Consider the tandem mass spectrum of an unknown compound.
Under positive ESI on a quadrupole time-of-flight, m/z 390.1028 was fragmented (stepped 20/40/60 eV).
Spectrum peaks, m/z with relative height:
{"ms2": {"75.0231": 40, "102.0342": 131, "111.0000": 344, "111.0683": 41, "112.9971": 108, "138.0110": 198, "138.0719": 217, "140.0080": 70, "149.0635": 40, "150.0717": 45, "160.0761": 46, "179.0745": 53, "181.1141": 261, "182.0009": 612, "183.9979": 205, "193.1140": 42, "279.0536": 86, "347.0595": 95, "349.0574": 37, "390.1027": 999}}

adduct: [M+H]+
neutral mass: 389.0942
precursor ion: C19H18ClFN3O3+
fragments: 347.0595 C17H13ClFN2O3+; 279.0536 C13H12ClN2O3+; 182.0009 C8H5ClNO2+; 181.1141 C10H14FN2+; 150.0717 C9H9FN+; 138.0719 C8H9FN+; 138.0110 C7H5ClN+; 102.0342 C7H4N+
formula: C19H17ClFN3O3
rdbe: 12
groups: amide; aniline nitrogen; benzene ring; piperazine; aryl fluoride; aryl chloride
smiles: O=C(Cn1c(=O)oc2cc(Cl)ccc21)N1CCN(c2ccccc2F)CC1
